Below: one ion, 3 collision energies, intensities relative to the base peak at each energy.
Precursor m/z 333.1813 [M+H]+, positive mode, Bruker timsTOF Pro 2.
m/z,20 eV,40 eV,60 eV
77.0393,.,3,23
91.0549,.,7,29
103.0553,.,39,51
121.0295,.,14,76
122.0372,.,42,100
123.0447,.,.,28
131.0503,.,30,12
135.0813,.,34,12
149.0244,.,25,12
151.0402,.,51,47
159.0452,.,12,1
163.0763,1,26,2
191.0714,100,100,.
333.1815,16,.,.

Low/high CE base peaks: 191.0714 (C11H11O3+) / 122.0372 (C7H6O2+).
What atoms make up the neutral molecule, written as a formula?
C18H24N2O4
Output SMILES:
C1CN(C(=O)c2ccc(OCC=C)c(OC)c2)CC1C(=O)N(C)C
